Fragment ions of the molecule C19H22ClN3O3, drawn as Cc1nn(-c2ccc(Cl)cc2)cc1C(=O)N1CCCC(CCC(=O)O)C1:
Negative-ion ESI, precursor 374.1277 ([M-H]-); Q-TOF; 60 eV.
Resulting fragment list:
strong (>30%): 150.0111 178.0062 289.1108
medium (5-30%): 151.0061 175.0070 [C9H4ClN2-] 179.1197 191.0369 [C10H8ClN2-] 205.0175 [C10H6ClN2O-] 207.0317 [C10H8ClN2O-] 219.0337 [C11H8ClN2O-] 231.0337 [C12H8ClN2O-] 259.0643 [C14H12ClN2O-]
CCS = 260.8
